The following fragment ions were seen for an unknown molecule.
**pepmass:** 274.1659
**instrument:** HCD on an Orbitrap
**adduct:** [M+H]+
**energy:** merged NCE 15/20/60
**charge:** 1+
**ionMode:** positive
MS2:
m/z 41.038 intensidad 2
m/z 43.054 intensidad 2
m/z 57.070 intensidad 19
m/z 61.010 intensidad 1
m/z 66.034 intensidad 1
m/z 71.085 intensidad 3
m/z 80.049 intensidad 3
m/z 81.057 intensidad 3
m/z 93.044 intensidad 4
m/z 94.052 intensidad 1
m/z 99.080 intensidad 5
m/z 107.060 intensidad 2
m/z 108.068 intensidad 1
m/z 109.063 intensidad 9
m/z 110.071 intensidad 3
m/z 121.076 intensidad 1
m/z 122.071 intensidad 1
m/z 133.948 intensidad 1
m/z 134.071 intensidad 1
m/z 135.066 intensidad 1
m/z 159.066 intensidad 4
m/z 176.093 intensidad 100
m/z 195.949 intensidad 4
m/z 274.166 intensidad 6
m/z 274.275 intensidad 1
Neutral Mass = 273.1590
Precursor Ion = C14H20N5O+
Fragments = 176.093 C8H10N5+, 99.080 C6H11O+, 57.070 C4H9+
Formula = C14H19N5O
Groups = amide; pyrazole
Smiles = n1nc(-n2nccc2NC(=O)CC(C)(C)C)ccc1C
